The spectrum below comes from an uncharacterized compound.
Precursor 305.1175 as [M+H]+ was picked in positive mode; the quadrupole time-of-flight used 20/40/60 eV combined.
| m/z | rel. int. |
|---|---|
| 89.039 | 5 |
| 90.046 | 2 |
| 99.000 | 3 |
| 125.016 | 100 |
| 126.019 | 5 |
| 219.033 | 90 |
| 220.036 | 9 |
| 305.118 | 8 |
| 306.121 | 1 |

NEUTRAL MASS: 304.1091
PRECURSOR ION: C15H18ClN4O+
FRAGMENTS: 219.033 C11H8ClN2O+, 125.016 C7H6Cl+, 89.039 C7H5+
DIAGNOSTIC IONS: 125.016 = chlorobenzyl
FORMULA: C15H17ClN4O
RDBE: 9
SMILES: O=C(c1cnn(Cc2ccccc2Cl)c1)N1CCNCC1
